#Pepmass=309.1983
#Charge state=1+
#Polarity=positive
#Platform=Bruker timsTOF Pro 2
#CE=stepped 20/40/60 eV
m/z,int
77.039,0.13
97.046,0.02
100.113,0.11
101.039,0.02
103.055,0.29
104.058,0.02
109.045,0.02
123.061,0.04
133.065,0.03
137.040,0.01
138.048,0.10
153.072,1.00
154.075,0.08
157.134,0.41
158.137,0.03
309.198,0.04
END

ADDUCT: [M+H]+
NEUTRAL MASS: 308.1900
PRECURSOR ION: C17H26FN2O2+
FRAGMENTS: 157.134 C8H17N2O+, 153.072 C9H10FO+, 138.048 C8H7FO+, 123.061 C8H8F+, 100.113 C6H14N+
DIAGNOSTIC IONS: 109.045 = fluorobenzyl
FORMULA: C17H25FN2O2
RDBE: 6
GROUPS: amide, methoxy, secondary amine, benzene ring, piperidine, aryl fluoride
SMILES: COc1cccc(F)c1C(C)NCC(=O)N1CCCC(C)C1
